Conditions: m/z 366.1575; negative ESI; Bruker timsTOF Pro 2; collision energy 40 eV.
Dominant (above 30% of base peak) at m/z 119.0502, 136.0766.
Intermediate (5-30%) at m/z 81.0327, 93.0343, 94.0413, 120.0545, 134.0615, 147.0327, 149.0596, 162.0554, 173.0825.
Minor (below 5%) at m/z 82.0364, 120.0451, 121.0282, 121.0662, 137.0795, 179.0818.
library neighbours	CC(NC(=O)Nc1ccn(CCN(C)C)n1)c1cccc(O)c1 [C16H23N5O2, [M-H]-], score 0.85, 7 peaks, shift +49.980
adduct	[M-H]-
formula	C19H21N5O3
fragments	162.0554 C9H8NO2-; 136.0766 C8H10NO-; 119.0502 C8H7O-
rdbe	12
smiles	CC(CO)(NC(=O)Nc1ccn(Cc2ccccn2)n1)c1cccc(O)c1
